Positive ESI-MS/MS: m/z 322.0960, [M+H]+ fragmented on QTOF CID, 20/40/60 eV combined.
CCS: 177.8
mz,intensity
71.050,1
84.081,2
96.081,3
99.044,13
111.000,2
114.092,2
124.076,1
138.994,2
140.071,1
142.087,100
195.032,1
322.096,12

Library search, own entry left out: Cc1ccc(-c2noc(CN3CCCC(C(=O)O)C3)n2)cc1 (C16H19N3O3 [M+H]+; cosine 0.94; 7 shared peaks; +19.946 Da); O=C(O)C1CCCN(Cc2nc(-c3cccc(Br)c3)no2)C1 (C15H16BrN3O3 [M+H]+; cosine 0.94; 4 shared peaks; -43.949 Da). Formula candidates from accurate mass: C10H13F2N5O5 (+0.8 ppm), C15H16ClN3O3 (+2.2 ppm), C10H21F2NO4S2 (+2.2 ppm); 68 CHNOPSFCl formulas within 10 ppm. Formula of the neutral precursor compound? C15H16ClN3O3. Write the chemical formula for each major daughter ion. 142.087 C7H12NO2+; 99.044 C5H7O2+. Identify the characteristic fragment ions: 84.081 = tetrahydropyridinium (piperidine type). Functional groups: carboxylic acid, tertiary amine, benzene ring, piperidine, aryl chloride. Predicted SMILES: O=C(O)C1CCCN(Cc2noc(-c3cccc(Cl)c3)n2)C1. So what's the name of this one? 1-{[5-(3-chlorophenyl)-1,2,4-oxadiazol-3-yl]methyl}piperidine-3-carboxylic acid.
